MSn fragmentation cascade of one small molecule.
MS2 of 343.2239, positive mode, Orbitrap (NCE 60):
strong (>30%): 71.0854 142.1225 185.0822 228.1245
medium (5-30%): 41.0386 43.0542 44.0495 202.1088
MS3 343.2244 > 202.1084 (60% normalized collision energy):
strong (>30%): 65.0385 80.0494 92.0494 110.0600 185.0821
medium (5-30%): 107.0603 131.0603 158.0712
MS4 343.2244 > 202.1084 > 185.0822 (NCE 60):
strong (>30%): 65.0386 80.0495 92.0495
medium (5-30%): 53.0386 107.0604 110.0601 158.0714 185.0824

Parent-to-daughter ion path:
C18H27N6O+ -(C8H15NO)-> C10H12N5+ -(H3N)-> C10H9N4+
ADDUCT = [M+H]+
FORMULA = C18H26N6O
SMILES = C(CNC(=O)C(CC)CC)Nc1ccc(Nc2cccc(C)n2)nn1
